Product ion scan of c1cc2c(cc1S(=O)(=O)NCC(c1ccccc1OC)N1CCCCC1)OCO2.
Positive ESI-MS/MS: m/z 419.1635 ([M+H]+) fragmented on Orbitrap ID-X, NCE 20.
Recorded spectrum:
86.0960|607[C5H12N+]  149.0831|999[C9H11NO+]  164.0700|84  226.0166|315[C9H8NO4S+]  334.0742|198[C16H16NO5S+]  419.1637|400[C21H27N2O5S+]
